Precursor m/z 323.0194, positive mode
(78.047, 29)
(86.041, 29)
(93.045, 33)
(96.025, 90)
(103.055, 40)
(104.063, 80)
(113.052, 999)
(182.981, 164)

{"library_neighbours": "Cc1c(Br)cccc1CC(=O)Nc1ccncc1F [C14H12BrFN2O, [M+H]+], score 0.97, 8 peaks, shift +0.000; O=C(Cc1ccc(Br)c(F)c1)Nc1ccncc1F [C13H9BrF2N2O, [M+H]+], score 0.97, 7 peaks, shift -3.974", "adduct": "[M+H]+", "neutral_mass": "322.0117", "formula": "C14H12BrFN2O", "fragments": "113.052 C5H6FN2+, 104.063 C8H8+, 96.025 C5H3FN+", "groups": "amide; benzene ring; pyridine; aryl fluoride; aryl bromide", "smiles": "Cc1cc(Br)ccc1CC(=O)Nc1ccncc1F", "name": "2-(4-bromo-2-methylphenyl)-N-(3-fluoropyridin-4-yl)acetamide", "instrument": "Bruker timsTOF Pro 2", "collision_energy": "60 eV", "ccs": "167.9"}
